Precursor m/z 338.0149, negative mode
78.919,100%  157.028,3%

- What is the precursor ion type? [M-H]-
- Mass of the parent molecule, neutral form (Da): 339.0219
- Elemental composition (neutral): C13H14BrN3O3
- What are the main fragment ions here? 78.919 Br-
- Determine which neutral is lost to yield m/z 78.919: C13H13N3O3
- Give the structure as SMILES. n12cccc(Br)c1c(C(=O)NC1CCOCC1O)cn2
- Instrument: Bruker timsTOF Pro 2
- Energy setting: 60 eV
- Collision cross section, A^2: 166.7
